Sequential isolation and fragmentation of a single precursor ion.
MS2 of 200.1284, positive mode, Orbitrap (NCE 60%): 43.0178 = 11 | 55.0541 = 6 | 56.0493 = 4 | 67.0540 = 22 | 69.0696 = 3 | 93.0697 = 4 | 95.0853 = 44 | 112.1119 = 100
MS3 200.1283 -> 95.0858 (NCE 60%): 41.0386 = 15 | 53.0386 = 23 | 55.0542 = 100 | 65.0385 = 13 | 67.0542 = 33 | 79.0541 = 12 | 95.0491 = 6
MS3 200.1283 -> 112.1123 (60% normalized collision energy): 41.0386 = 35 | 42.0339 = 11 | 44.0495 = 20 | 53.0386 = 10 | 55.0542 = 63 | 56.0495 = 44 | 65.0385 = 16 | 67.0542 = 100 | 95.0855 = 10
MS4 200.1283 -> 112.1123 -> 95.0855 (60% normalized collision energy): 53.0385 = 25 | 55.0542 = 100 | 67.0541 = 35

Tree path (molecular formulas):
C10H18NO3+ -(C3H7NO3)-> C7H11+
C10H18NO3+ -(C3H4O3)-> C7H14N+ -(H3N)-> C7H11+
Name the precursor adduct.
[M+H]+
Elemental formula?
C10H17NO3
Proposed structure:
CC(=O)NC1(C(=O)O)CCCCCC1
